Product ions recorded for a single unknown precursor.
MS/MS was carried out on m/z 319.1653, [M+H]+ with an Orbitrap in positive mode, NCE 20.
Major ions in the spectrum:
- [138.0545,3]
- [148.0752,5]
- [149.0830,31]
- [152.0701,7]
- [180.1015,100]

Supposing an [M+H]+ ion, M works out to 319.1653 - 1.0073 = 318.1580 Da.
How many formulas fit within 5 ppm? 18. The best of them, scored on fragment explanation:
C17H22N2O4 +0.2 ppm, 100%
C10H22N8O2S -1.9 ppm, 100%
C11H23N6O3P +3.5 ppm, 100%
Tied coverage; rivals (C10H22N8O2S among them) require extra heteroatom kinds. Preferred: C17H22N2O4, +0.2 ppm, RDBE 8.
Fragment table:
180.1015 C10H14NO2+, loss of C7H9NO2
152.0701 C8H10NO2+, loss of C9H13NO2
149.0830 C9H11NO+, loss of C8H12NO3
148.0752 C9H10NO+, loss of C8H13NO3
So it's COc1cc(N)ccc1OCCCOc1ccc(N)cc1OC, which fits C17H22N2O4.
